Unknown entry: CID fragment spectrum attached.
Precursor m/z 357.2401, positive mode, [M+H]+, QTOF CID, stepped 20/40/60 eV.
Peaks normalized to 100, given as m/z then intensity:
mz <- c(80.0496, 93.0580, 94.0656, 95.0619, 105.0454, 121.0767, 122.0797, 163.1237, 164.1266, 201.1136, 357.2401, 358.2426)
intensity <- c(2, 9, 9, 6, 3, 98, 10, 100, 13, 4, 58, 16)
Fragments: 163.1237 C10H15N2+, 121.0767 C7H9N2+, 93.0580 C6H7N+
Formula: C19H28N6O
Groups: lactam, secondary amine, pyridine, pyrazole
Smiles: CC(C)N(C)c1ccc(CNC2CCC(=O)NC2c2cnn(C)c2)cn1
